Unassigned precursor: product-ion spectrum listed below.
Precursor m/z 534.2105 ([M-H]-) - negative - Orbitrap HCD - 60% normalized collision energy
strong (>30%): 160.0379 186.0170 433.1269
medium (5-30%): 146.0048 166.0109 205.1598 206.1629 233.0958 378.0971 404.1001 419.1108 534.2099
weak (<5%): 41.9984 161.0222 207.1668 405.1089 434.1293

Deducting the [M-H]- adduct from the precursor gives 534.2105 + 1.0073 = 535.2178 Da.
Even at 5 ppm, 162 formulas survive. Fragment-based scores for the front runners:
C25H35FN5O3PS -0.8 ppm, 85%
C19H43ClN5O4PS2 -0.9 ppm, 84%
C20H43Cl2N5O3S2 -1.2 ppm, 84%
C29H28F3N5O2 -3.2 ppm, 97%
Preferred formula C29H28F3N5O2 -- -3.2 ppm, RDBE 17, strongest fragment support.
Sub-formulas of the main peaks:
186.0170 C8H3F3NO-, loss of C21H24N4O
166.0109 C8H2F2NO-, loss of C21H25FN4O
160.0379 C7H5F3N-, loss of C22H22N4O2
146.0048 C8HFNO-, loss of C21H26F2N4O
41.9984 CNO-, loss of C28H27F3N4O; cyanate
Substructure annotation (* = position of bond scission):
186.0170 *C(=O)Nc1cccc(C(F)(F)F)c1
160.0379 *Nc1cccc(C(F)(F)F)c1
Output: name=AMG-47a; formula=C29H28F3N5O2; smiles=Cc1ccc(C(=O)Nc2cccc(C(F)(F)F)c2)cc1-c1ccc2nc(NCCN3CCOCC3)ncc2c1
